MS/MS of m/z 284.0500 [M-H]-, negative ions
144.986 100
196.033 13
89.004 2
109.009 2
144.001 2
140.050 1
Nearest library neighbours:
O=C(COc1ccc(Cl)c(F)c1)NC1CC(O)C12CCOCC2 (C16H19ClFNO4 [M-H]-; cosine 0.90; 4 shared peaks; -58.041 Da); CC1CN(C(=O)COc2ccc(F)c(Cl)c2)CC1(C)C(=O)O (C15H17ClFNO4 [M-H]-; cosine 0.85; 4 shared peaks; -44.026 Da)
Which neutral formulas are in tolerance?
C12H5F2N7 (-0.6 ppm), C13H13ClFNO3 (+1.7 ppm), C11H9F6NO (-5.5 ppm), C8H16ClN3O4S (+8.0 ppm), C10H11N3O7 (-8.5 ppm); 40 CHNOPSFCl formulas within 10 ppm
Chemical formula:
C13H13ClFNO3
Identify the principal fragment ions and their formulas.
196.033 C10H8ClFN-; 144.986 C6H3ClFO-
Which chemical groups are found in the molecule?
amide, benzene ring, aryl fluoride, aryl chloride
Give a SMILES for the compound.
O1CC2C(C1)C2NC(=O)COc1ccc(Cl)c(F)c1
Instrument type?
Bruker timsTOF Pro 2
CE:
40 eV
CCS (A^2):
165.2
